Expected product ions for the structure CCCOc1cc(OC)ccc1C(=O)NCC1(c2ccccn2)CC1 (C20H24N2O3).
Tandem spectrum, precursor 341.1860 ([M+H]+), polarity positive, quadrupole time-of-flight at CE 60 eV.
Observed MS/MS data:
# dominant [above 30% of base peak]
151.039
# intermediate [5-30%]
137.060 / 108.021 / 95.050
# minor [below 5%]
123.044 / 121.065
CCS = 182.9
